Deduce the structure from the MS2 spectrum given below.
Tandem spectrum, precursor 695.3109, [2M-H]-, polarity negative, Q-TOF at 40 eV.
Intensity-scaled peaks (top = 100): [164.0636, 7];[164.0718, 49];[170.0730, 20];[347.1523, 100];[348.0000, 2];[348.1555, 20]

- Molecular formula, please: C20H20N4O2
- Compound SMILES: COC(C(=O)N1CCc2nc[nH]c2C1c1cccnc1)c1ccccc1
